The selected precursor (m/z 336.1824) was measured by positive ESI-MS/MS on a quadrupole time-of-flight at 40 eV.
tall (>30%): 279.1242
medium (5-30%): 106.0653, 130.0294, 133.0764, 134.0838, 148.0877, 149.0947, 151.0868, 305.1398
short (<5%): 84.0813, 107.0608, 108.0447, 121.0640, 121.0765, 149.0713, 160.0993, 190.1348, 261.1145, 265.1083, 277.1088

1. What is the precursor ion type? [M+H]+
2. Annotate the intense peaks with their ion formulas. 279.1242 C16H15N4O+, 134.0838 C8H10N2+, 133.0764 C8H9N2+
3. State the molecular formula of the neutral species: C19H21N5O
4. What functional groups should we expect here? amide; tertiary amine; aniline nitrogen; nitrile; benzene ring; pyridine; piperazine
5. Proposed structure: CN1CCN(c2ccc(CNC(=O)c3ccc(C#N)cc3)cn2)CC1
6. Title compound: 4-cyano-N-{[6-(4-methylpiperazin-1-yl)pyridin-3-yl]methyl}benzamide
